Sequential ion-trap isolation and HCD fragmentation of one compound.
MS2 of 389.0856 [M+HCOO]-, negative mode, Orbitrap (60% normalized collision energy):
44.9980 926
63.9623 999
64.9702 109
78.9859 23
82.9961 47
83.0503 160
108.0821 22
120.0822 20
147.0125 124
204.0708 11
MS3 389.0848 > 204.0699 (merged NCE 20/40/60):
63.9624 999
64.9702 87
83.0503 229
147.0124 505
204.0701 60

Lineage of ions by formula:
C15H21N2O6S2- -(C7H7NO3S)-> C8H14NO3S-
{"formula": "C14H20N2O4S2", "smiles": "O=C(NCc1cccs1)N1CCOC2(CCS(=O)(=O)CC2)C1"}
